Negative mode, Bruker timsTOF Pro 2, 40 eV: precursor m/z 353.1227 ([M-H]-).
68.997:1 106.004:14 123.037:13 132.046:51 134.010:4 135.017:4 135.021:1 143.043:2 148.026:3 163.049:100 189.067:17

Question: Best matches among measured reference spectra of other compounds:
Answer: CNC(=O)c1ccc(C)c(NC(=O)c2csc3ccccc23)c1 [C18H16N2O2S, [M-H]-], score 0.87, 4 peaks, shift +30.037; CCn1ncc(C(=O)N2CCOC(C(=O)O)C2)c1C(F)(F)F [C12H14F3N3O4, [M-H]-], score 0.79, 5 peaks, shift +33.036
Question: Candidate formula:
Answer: C16H17F3N4O2
Question: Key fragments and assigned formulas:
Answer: 189.067 C10H9N2O2-; 163.049 C6H6F3N2-; 134.010 C4HF3N2-; 132.046 C8H6NO-; 123.037 C6H4FN2-
Question: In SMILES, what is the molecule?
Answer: CCn1cc(C(=O)Nc2cc(C(=O)NC)ccc2C)c(C(F)(F)F)n1
Question: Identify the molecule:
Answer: 1-ethyl-N-[2-methyl-5-(methylcarbamoyl)phenyl]-3-(trifluoromethyl)-1H-pyrazole-4-carboxamide
